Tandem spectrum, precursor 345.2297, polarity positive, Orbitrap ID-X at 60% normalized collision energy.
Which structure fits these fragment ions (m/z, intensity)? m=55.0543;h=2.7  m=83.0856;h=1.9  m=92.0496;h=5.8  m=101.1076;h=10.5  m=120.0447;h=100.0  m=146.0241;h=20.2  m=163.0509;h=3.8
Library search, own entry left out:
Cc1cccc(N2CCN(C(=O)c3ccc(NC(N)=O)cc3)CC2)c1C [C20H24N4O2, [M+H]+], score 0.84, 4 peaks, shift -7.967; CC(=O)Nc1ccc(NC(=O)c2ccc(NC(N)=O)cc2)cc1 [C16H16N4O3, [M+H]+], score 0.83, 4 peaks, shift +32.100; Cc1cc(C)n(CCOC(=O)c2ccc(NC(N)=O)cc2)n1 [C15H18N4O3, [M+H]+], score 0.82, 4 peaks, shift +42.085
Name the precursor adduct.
[M+H]+
Which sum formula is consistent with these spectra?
C19H28N4O2
Fragmentation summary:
146.0241 C8H4NO2+, 120.0447 C7H6NO+, 101.1076 C5H13N2+
functional_groups:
amide; tertiary amine; urea; benzene ring; piperazine
Resolved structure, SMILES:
CN1CCN(C(=O)c2ccccc2NC(=O)NC2CCCCC2)CC1
